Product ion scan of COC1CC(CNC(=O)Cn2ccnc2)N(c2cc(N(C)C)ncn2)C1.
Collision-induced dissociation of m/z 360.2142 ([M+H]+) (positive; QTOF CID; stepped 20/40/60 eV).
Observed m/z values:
(81.045,10), (95.061,4), (109.040,28), (139.098,3), (151.098,5), (162.091,2), (163.098,16), (179.093,8), (189.113,5), (194.117,3), (203.130,17), (221.140,2), (235.156,64), (252.182,28), (292.177,6), (360.215,100)
CCS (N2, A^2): 189.3
